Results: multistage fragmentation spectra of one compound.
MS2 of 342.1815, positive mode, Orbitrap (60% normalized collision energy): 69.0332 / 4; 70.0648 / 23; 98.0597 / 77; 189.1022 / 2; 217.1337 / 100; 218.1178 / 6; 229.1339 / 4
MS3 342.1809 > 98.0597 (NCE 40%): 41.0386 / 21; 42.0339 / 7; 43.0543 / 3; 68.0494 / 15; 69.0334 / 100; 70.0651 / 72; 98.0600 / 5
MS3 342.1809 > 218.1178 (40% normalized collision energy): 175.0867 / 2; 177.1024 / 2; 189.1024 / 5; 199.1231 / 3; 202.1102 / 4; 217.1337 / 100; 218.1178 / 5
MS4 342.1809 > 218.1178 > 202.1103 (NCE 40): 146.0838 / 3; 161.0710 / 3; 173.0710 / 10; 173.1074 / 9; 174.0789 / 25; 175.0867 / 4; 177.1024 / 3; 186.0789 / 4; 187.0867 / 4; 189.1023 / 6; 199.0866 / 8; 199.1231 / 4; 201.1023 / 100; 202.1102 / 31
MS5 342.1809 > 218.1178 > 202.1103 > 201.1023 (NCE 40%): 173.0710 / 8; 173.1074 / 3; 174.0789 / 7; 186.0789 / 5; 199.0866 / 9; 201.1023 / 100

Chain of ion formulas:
C19H24N3O3+ -(C14H16N2O2)-> C5H8NO+
Q: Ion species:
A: [M+H]+
Q: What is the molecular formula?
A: C19H23N3O3
Q: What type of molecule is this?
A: Carboxylic acids and derivatives / Amino acids, peptides, and analogues
Q: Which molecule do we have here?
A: Coluracetam
Q: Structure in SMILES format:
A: Cc1oc2nc3c(c(NC(=O)CN4CCCC4=O)c2c1C)CCCC3
